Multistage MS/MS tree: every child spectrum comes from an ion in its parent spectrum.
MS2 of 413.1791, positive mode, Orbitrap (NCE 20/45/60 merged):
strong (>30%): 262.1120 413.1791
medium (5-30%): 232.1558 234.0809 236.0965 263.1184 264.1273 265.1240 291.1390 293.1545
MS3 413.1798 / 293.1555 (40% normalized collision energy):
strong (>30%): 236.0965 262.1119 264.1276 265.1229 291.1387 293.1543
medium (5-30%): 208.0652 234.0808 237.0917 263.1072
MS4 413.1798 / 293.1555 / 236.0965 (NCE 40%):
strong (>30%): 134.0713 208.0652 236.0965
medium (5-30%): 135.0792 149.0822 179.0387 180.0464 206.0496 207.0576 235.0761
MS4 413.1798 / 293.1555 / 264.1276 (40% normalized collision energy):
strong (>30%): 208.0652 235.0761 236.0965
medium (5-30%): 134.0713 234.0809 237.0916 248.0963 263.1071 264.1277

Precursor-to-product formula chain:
C17H29N6O2S2+, minus C4H8O2S gives C13H21N6S+, minus C3H7N gives C10H14N5S+
C17H29N6O2S2+, minus C4H8O2S gives C13H21N6S+, minus CH3N gives C12H18N5S+
1. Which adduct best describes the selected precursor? [M+H]+
2. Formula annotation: C17H28N6O2S2
3. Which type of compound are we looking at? Aryl thioethers
4. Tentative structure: CCCCS(=O)(=O)N1CCc2c(c(-c3nnc(SCC)n3CC)nn2C)C1
